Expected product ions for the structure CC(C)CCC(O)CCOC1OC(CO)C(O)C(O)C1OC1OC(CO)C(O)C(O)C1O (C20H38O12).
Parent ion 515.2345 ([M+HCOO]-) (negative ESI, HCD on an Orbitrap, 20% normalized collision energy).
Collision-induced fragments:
peak 469.2269 100 / peak 307.1741 38 / peak 161.0450 12 / peak 101.0240 6
